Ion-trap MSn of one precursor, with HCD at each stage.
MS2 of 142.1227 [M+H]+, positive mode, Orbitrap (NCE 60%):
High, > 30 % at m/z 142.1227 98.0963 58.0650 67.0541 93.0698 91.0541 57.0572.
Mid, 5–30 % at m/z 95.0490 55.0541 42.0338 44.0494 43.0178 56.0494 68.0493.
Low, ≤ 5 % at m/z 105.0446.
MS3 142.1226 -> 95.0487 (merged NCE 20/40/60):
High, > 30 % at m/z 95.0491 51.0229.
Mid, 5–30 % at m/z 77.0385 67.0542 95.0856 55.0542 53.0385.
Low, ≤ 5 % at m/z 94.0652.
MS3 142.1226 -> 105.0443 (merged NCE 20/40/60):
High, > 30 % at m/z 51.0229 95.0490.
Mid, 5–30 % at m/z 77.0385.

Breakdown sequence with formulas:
C8H16NO+ -(C2H9N)-> C6H7O+
formula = C8H15NO
class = Alkaloids and derivatives > Tropane alkaloids
np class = Alkaloids / Ornithine alkaloids
name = Tropine
smiles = CN1C2CCC1CC(O)C2
